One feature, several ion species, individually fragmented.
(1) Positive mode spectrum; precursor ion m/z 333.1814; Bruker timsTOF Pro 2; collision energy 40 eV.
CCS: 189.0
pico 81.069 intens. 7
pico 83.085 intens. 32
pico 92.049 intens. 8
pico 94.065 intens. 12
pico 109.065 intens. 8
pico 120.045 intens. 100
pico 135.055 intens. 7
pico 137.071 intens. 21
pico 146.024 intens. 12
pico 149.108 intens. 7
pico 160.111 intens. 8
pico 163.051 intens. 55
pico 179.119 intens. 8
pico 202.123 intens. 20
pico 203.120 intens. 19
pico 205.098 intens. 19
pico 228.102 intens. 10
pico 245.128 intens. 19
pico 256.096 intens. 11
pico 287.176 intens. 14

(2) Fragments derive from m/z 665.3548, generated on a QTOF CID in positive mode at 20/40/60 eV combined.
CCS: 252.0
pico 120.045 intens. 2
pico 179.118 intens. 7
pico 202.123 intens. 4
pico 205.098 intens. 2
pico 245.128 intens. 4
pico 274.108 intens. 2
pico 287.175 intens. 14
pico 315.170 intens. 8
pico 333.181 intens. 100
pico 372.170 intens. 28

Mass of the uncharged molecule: 332.1741 from 333.1814 as [M+H]+; 332.1738 from 665.3548 as [2M+H]+.
FORMULA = C18H24N2O4
FRAGMENTS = from the [M+H]+ precursor, 202.123 C13H16NO+, 163.051 C8H7N2O2+, 137.071 C7H9N2O+, 120.045 C7H6NO+, 83.085 C6H11+
SMILES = CC(C)NC(=O)c1ccc(NC(=O)CC2(C(=O)O)CCCC2)cc1
